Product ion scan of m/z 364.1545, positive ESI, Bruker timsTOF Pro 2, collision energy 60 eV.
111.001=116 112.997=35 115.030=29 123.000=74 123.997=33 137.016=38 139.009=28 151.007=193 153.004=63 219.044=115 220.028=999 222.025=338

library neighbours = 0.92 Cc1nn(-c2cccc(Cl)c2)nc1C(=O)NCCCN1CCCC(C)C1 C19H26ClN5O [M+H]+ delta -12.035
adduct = [M+H]+
formula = C17H22ClN5O2
fragments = 220.028 C10H7ClN3O+; 111.001 C6H4Cl+
name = 2-(3-chlorophenyl)-5-methyl-N-[3-(morpholin-4-yl)propyl]-2H-1,2,3-triazole-4-carboxamide
smiles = n1c(C)c(C(=O)NCCCN2CCOCC2)nn1-c1cccc(Cl)c1
